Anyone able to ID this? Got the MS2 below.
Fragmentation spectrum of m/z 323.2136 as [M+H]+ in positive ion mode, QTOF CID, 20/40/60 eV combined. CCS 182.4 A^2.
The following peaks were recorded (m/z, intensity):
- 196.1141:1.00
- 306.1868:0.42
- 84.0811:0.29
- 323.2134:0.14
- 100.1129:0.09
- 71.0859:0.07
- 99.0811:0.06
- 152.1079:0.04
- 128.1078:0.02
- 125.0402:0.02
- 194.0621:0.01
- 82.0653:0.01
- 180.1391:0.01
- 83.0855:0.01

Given [M+H]+, one obtains M = 323.2136 - 1.0073 = 322.2063 Da.
formula_candidates=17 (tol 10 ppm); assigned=C18H27FN2O2; error=+2.1 ppm; rdbe=6
Fragment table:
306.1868 C18H25FNO2+, loss of ammonia (H3N)
196.1141 C11H15FNO+, loss of C7H13NO
100.1129 C6H14N+, loss of C12H14FNO2
99.0811 C6H11O+, loss of C12H17FN2O
84.0811 C5H10N+, loss of C13H18FNO2; tetrahydropyridinium (piperidine type)
71.0859 C5H11+, loss of C13H17FN2O2
Fragment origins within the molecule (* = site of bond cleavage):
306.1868 *CC(CC)(CC)C(=O)N1CCC(Oc2ccc(F)cc2)CC1
196.1141 *N1CCC(Oc2ccc(F)cc2)CC1
100.1129 *C(CC)(CC)CN
99.0811 *C(=O)C(*)(CC)CC
Formula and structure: C18H27FN2O2; CCC(CC)(CN)C(=O)N1CCC(Oc2ccc(F)cc2)CC1
